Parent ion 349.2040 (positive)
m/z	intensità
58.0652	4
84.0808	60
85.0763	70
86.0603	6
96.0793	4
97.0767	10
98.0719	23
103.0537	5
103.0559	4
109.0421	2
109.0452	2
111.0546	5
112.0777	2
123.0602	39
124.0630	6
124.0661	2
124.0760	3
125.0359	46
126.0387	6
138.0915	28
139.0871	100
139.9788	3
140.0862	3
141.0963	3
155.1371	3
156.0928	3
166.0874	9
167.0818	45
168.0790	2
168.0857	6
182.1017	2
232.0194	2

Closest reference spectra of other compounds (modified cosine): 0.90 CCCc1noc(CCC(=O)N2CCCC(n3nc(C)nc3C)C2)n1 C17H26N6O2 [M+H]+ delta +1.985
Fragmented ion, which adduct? [M+H]+
Elemental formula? C18H25FN4O2
Precursor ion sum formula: C18H26FN4O2+
Fragment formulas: 167.0818 C8H11N2O2+; 139.0871 C7H11N2O+; 123.0602 C8H8F+; 98.0719 C4H8N3+; 97.0767 C5H9N2+; 86.0603 C4H8NO+; 85.0763 C4H9N2+; 84.0808 C5H10N+
Characteristic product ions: 58.0652 = dimethyliminium
Unsaturation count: 8
Can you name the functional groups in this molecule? amide, tertiary amine, benzene ring, aryl fluoride
Output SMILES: CC(CC(=O)NC(C)(C)c1noc(CN(C)C)n1)c1ccc(F)cc1
Which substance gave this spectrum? N-(2-{5-[(dimethylamino)methyl]-1,2,4-oxadiazol-3-yl}propan-2-yl)-3-(4-fluorophenyl)butanamide
MS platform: Bruker timsTOF Pro 2
CE: 40 eV
Collision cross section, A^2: 174.1
